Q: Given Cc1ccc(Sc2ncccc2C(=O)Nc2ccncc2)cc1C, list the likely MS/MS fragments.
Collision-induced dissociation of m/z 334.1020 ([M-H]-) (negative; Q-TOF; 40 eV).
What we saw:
**> 30 %** 110.0073 [C5H4NS-],214.0694 [C13H12NS-],212.0532 [C13H10NS-],199.0464 [C12H9NS-]
**5–30 %** 197.1084,137.0427 [C8H9S-],161.0436,197.0314 [C12H7NS-]
**≤ 5 %** 198.0385 [C12H8NS-],187.0563,187.0601,119.0242 [C6H3N2O-],180.0797
